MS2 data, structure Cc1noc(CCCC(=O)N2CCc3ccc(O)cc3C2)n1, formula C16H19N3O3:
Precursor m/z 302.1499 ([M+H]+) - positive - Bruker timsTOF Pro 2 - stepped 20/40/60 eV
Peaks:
69.0338, 2; 77.0390, 2; 83.0241, 4; 97.0765, 3; 103.0547, 2; 105.0702, 8; 121.0651, 19; 125.0713, 9; 133.0653, 5; 150.0918, 33; 153.0664, 100; 302.1508, 26
Collision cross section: 173.5
